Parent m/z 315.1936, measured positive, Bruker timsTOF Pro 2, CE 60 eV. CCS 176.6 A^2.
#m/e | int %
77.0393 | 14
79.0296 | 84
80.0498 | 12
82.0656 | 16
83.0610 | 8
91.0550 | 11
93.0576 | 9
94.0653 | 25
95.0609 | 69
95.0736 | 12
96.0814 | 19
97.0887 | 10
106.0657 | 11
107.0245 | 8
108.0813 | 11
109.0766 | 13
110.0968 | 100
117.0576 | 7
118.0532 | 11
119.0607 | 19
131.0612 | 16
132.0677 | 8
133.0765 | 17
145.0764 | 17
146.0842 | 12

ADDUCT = [M+H]+
FORMULA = C16H22N6O
SMILES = CN1CCCC(CNC(=O)c2cnccn2)C1c1ccnn1C
NAME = N-{[(2R,3S)-1-methyl-2-(1-methyl-1H-pyrazol-5-yl)piperidin-3-yl]methyl}pyrazine-2-carboxamide
